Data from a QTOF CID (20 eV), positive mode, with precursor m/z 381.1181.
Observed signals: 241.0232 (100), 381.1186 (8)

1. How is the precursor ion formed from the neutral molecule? [M+H]+
2. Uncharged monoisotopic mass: 380.1096
3. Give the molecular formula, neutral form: C17H15F3N4O3
4. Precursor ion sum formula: C17H16F3N4O3+
5. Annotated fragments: 241.0232 C10H4F3N2O2+
6. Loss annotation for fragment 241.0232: C7H12N2O
7. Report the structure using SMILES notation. N#CC1(CNC(=O)c2cccc(-c3noc(C(F)(F)F)n3)c2)CCOCC1
